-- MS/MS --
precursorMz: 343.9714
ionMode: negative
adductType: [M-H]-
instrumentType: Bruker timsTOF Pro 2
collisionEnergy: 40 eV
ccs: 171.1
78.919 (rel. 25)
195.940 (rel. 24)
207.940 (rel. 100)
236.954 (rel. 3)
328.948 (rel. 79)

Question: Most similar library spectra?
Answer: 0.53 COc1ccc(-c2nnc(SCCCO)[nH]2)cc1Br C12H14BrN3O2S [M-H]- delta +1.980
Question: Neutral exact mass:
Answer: 344.9783
Question: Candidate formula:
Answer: C11H12BrN3O3S
Question: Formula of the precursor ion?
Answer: C11H11BrN3O3S-
Question: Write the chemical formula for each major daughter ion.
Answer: 328.948 C10H8BrN3O3S-; 78.919 Br-
Question: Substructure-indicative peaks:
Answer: 78.919 = bromide
Question: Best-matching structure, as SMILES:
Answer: CCS(=O)(=O)c1nnc(-c2ccc(OC)c(Br)c2)[nH]1
